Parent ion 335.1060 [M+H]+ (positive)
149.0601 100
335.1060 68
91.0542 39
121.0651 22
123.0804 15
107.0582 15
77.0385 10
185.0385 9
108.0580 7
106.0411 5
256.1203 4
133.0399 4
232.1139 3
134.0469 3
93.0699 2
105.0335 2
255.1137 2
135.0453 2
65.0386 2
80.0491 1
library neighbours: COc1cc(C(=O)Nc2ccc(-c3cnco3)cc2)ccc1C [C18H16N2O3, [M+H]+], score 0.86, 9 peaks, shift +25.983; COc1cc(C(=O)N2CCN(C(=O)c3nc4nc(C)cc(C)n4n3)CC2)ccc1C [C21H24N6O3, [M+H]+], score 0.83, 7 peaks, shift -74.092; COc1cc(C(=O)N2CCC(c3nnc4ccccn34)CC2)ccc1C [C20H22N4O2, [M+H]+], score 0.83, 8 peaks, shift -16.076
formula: C16H18N2O4S
fragments: 256.1203 C15H16N2O2+, 149.0601 C9H9O2+, 123.0804 C8H11O+, 121.0651 C8H9O+, 108.0580 C7H8O+, 106.0411 C7H6O+, 91.0542 C7H7+, 77.0385 C6H5+
smiles: COc1cc(C(=O)Nc2ccc(NS(C)(=O)=O)cc2)ccc1C
instrument: Bruker timsTOF Pro 2
collision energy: stepped 20/40/60 eV
ccs: 188.0
